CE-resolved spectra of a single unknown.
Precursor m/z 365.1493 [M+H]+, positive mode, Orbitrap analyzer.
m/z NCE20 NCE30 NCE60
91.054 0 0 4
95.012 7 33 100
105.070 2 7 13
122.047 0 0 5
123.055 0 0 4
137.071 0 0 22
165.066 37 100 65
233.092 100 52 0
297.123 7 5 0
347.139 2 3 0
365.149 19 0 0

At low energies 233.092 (C12H13N2O3+) dominates the spectrum; 95.012 (C5H3O2+) does so at high energies.
formula	C21H20N2O4
smiles	COc1ccc(NC(=O)CCc2ccccc2)cc1NC(=O)c1ccco1
